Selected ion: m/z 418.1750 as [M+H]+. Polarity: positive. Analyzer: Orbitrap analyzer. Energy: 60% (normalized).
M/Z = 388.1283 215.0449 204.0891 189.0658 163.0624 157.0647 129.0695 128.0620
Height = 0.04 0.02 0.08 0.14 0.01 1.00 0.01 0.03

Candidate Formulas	C16H28Cl2F3N5 (+0.8 ppm), C17H20FN9O3 (+1.0 ppm), C24H23N3O4 (-2.7 ppm), C17H37ClNO2PS2 (-3.5 ppm), C12H29ClFN9S2 (+4.2 ppm); 68 CHNOPSFCl formulas within 5 ppm
Formula	C24H23N3O4
Groups	amide, methoxy, benzene ring, furan, pyrazole
Smiles	COc1ccc(OC)c(-c2cc(C(=O)NCc3ccc(-c4ccoc4)cc3)n(C)n2)c1
